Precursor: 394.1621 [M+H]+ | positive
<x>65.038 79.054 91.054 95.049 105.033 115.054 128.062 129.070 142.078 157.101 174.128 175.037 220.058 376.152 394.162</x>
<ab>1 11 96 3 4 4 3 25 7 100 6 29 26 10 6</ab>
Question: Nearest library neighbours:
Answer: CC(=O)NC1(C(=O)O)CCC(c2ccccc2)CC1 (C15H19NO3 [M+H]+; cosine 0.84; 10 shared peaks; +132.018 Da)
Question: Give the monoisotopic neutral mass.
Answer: 393.1552
Question: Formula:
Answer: C21H22F3NO3
Question: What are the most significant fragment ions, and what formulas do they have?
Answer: 175.037 C8H6F3O+, 157.101 C12H13+, 91.054 C7H7+
Question: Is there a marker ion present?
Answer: 91.054 = benzyl/tropylium
Question: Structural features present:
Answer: amide; alcohol; benzene ring; trifluoromethyl
Question: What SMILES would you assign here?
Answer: O=C(Cc1ccc(OC(F)(F)F)cc1)NC1CCC(O)(c2ccccc2)CC1
Question: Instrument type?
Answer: Orbitrap ID-X
Question: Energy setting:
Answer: merged NCE 20/30/60
